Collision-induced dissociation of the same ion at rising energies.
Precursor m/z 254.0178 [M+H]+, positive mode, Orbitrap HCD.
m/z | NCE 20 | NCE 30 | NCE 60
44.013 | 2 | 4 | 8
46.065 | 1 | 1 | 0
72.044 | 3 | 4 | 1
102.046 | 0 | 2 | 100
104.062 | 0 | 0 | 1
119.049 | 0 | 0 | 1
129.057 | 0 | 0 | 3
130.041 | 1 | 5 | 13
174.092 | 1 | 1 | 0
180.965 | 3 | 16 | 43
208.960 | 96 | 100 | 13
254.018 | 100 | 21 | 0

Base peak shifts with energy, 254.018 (C11H13BrNO+) first, then 102.046 (C8H6+) at the top of the ramp.
{"fragments": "208.960 C9H6BrO+; 180.965 C8H6Br+; 130.041 C9H6O+; 102.046 C8H6+", "formula": "C11H12BrNO", "class": "Cinnamic acid amides", "smiles": "C(=CC(=O)NCC)c1cccc(Br)c1", "name": "Cinromide"}
